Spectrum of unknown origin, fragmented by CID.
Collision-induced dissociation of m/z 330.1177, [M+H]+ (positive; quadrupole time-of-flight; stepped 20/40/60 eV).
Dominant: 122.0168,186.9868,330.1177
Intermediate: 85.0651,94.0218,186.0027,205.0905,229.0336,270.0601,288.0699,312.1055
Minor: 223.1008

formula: C15H20FNO4S
smiles: C1(NC(=O)c2cc(S(=O)(=O)C(C)C)ccc2F)CCCOC1
